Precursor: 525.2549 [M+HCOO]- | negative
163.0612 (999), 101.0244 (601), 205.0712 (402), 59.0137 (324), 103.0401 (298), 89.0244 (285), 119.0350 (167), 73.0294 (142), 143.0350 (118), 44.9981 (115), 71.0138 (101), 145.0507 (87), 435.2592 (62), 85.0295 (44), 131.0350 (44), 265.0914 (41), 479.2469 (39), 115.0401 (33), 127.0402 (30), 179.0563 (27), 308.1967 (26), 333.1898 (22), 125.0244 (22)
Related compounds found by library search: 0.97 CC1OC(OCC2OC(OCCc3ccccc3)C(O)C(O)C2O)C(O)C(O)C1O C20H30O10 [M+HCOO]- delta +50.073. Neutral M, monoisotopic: 480.2571. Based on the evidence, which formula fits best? C22H40O11. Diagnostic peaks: 59.0137 = acetate or sugar cross-ring ion. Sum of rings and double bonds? 3. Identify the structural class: Fatty acyl glycosides. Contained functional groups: alcohol; glycoside. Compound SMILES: CC(=CCCC(C)(C)O)CCOC1OC(COC2OC(C)C(O)C(O)C2O)C(O)C(O)C1O. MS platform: Orbitrap ID-X. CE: NCE 30%.
